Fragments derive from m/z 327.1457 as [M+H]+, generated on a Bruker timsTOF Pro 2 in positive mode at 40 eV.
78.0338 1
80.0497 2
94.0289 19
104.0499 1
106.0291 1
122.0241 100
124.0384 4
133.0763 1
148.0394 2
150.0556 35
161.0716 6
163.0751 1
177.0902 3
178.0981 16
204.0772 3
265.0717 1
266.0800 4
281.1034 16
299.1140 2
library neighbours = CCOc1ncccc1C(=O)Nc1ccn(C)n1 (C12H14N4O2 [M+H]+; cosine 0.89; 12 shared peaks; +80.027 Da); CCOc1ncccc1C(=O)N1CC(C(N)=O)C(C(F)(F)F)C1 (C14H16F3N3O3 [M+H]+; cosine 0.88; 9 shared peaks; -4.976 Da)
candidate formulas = C12H21F3N4OS (-1.2 ppm), C17H18N4O3 (+1.6 ppm), C10H23FN6OS2 (+7.8 ppm), C11H23ClN4O5 (+8.4 ppm); 46 CHNOPSFCl formulas within 10 ppm
formula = C17H18N4O3
precursor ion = C17H19N4O3+
fragments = 281.1034 C15H13N4O2+, 178.0981 C9H12N3O+, 150.0556 C8H8NO2+, 122.0241 C6H4NO2+, 94.0289 C5H4NO+
rdbe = 11
smiles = CCOc1ncccc1C(=O)Nc1ccc2c(c1)n(C)c(=O)n2C
name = N-(1,3-dimethyl-2-oxo-2,3-dihydro-1H-1,3-benzodiazol-5-yl)-2-ethoxypyridine-3-carboxamide
